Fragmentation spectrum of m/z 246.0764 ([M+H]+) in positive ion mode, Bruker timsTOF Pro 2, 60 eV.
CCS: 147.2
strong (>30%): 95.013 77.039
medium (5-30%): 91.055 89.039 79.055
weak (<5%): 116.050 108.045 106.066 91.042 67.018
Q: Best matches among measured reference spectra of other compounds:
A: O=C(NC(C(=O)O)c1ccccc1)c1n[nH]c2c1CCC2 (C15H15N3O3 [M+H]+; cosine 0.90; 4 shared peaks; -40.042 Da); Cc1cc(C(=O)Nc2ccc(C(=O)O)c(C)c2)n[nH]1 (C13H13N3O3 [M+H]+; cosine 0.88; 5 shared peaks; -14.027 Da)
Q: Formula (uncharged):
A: C13H11NO4
Q: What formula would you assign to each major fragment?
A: 95.013 C5H3O2+; 79.055 C6H7+; 77.039 C6H5+
Q: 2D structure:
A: CN(C(=O)c1ccco1)c1ccccc1C(=O)O
Q: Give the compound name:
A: 2-(N-methylfuran-2-amido)benzoic acid
